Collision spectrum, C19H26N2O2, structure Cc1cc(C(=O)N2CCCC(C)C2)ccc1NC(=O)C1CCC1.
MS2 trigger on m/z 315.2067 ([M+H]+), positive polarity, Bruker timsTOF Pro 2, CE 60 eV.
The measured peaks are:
major (>30%): 106.066 [C7H8N+]	134.061 [C8H8NO+]
moderate (5-30%): 77.039 [C6H5+]	79.055 [C6H7+]	135.045
minor (<5%): 84.081 [C5H10N+]	98.097 [C6H12N+]	107.050 [C7H7O+]	188.071 [C11H10NO2+]
